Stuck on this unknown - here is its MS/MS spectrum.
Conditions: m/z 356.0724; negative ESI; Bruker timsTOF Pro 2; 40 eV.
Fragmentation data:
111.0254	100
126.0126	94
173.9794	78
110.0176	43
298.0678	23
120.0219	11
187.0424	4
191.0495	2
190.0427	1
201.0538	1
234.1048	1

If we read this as [M-H]-, the neutral should be 356.0724 + 1.0073 = 357.0797 Da.
Taking C14H16FN3O5S from the 111 candidates at 10 ppm (+0.6 ppm error, RDBE 8).
Here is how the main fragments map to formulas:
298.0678 C12H13FN3O3S-, loss of C2H2O2
126.0126 C4H4N3S-, loss of C10H11FO5
111.0254 C6H4FO-, loss of C8H11N3O4S
Annotated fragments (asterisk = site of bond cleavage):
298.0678 *Oc1ccc(S(=O)(=O)Nc2ccn(C(C)C)n2)cc1F
111.0254 *Oc1ccc(*)cc1F
Compound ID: 2-(2-fluoro-4-{[1-(propan-2-yl)-1H-pyrazol-3-yl]sulfamoyl}phenoxy)acetic acid; molecular formula C14H16FN3O5S; SMILES CC(C)n1ccc(NS(=O)(=O)c2ccc(OCC(=O)O)c(F)c2)n1
